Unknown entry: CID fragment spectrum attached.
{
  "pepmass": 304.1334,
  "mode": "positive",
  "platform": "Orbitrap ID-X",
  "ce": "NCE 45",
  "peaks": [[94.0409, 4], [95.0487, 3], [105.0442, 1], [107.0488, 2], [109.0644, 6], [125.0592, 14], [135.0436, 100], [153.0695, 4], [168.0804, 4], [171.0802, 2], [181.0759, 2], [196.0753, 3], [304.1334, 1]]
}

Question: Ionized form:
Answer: [M+H]+
Question: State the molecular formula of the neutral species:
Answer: C20H17NO2
Question: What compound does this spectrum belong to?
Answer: N-[1,1'-biphenyl]-3-yl-3-methoxybenzamide
Question: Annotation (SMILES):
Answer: COc1cccc(C(=O)Nc2cccc(-c3ccccc3)c2)c1
